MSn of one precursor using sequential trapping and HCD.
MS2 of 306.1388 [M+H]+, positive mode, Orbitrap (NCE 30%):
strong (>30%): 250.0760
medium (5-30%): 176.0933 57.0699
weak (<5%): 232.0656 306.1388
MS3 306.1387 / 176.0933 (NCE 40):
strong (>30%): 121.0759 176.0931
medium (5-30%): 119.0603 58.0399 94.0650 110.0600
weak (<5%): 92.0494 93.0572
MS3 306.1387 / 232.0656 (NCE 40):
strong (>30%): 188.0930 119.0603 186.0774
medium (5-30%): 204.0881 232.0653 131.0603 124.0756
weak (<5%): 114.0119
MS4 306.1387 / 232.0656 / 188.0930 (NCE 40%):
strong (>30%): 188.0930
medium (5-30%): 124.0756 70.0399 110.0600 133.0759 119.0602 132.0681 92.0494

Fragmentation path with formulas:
C14H20N5OS+, minus C6H10OS gives C8H10N5+
C14H20N5OS+, minus C4H10O gives C10H10N5S+, minus CS gives C9H10N5+
- Predicted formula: C14H19N5OS
- Predicted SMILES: CC(C)(C)SCC(=O)Nc1n[nH]c(-c2cccc(C)n2)n1
- State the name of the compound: 2-(tert-butylsulfanyl)-N-[5-(6-methylpyridin-2-yl)-4H-1,2,4-triazol-3-yl]acetamide
